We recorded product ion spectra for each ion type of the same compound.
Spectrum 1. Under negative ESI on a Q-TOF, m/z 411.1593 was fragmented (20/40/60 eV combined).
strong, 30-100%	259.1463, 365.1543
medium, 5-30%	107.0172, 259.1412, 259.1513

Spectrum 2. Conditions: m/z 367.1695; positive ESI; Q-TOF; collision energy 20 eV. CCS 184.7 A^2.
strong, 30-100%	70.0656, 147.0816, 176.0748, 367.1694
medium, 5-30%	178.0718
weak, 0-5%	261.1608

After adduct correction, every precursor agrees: 366.1611 from 411.1593 as [M+HCOO]-; 366.1622 from 367.1695 as [M+H]+.
Formula: C18H26N2O4S
Fragments: from the [M+HCOO]- precursor, 365.1543 C18H25N2O4S-, 259.1463 C15H19N2O2-, 107.0172 C3H7O2S-
Smiles: CCCS(=O)(=O)N1CCCC1C(=O)NCCc1ccc2c(c1)CCO2
Name: N-[2-(2,3-dihydro-1-benzofuran-5-yl)ethyl]-1-(propane-1-sulfonyl)pyrrolidine-2-carboxamide
